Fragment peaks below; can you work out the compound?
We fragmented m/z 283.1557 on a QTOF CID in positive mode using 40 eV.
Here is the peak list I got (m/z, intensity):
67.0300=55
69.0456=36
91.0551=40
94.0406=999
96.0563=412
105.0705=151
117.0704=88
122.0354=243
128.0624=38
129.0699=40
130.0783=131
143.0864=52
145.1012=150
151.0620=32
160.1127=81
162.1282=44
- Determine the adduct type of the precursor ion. [M+H]+
- Fragment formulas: 122.0354 C5H4N3O+, 96.0563 C4H6N3+, 94.0406 C4H4N3+
- Deduce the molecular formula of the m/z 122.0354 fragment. C5H4N3O+
- Hallmark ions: 91.0551 = benzyl/tropylium
- Elemental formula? C16H18N4O
- double_bond_equivalents: 10
- Functional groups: amide; aniline nitrogen; benzene ring; pyrrolidine
- State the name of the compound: 3-[3-(2-methylphenyl)pyrrolidine-1-carbonyl]pyrazin-2-amine
- Give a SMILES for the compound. Cc1ccccc1C1CCN(C(=O)c2nccnc2N)C1
